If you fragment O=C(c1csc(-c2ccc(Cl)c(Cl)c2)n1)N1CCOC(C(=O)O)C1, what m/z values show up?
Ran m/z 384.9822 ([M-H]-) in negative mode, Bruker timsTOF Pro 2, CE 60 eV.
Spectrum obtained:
+++ [above 30% of base peak]: 81.975 [C3NS-]	95.991 [C4H2NS-]	126.000	227.944 [C9H4Cl2NS-]. ++ [5-30%]: 98.006	155.990	170.028.
Collision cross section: 191.9
